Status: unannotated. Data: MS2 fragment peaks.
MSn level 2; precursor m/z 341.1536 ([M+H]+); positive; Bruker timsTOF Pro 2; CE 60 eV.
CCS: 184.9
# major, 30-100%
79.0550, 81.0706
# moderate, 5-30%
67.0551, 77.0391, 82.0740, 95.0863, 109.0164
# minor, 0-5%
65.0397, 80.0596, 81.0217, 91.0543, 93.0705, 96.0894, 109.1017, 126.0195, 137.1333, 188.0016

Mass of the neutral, [M+H]+ basis: 341.1536 - 1.0073 = 340.1463 Da
Accurate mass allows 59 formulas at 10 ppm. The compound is C16H24N2O4S (+1.9 ppm, 6 rings plus double bonds).
Breaking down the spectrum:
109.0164 C5H3NO2+, loss of C11H22NO2S
95.0863 C7H11+, loss of C9H14N2O4S
81.0706 C6H9+, loss of C10H16N2O4S
79.0550 C6H7+, loss of C10H18N2O4S
67.0551 C5H7+, loss of C11H18N2O4S
The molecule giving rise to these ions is CC1(C)C2CCC1(C)C(NC(=O)c1coc(CS(C)(=O)=O)n1)C2 (C16H24N2O4S).
